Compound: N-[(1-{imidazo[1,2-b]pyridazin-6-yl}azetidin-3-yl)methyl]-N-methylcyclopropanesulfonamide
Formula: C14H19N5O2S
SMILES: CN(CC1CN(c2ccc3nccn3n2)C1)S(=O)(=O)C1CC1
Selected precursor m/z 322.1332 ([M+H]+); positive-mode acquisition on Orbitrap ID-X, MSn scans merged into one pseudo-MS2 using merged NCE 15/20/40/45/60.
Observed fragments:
large, > 30 %: [173.0822 [C9H9N4+] 231.0319 249.0424 322.1327 [C14H20N5O2S+]]
medium, 5–30 %: [57.0697 [C4H9+] 147.0665 [C7H7N4+] 159.0665 [C8H7N4+] 204.0209 266.0690]
small, ≤ 5 %: [53.0385 [C4H5+] 79.0415 [C5H5N+] 158.0712 [C9H8N3+] 167.0602 168.0681 181.0162]
